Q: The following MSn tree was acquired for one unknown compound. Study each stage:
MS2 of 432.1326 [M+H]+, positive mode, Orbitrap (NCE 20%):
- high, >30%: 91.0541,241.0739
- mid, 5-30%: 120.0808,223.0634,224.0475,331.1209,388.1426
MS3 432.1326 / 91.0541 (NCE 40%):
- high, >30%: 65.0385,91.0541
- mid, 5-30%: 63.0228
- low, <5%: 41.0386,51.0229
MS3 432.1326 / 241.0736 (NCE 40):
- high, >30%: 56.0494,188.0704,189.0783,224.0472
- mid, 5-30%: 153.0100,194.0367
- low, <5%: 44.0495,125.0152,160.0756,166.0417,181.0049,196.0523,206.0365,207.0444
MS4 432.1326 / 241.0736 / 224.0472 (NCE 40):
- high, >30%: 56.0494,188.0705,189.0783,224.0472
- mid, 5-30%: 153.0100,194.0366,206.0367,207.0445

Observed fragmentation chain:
C21H23ClN3O5+, minus C14H16ClN3O5 gives C7H7+
C21H23ClN3O5+, minus C10H9NO3 gives C11H14ClN2O2+, minus H3N gives C11H11ClNO2+
1. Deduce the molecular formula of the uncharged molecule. C21H22ClN3O5
2. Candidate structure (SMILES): O=C(CNC(=O)OCc1ccccc1)NCCN1Cc2cc(Cl)ccc2OCC1=O
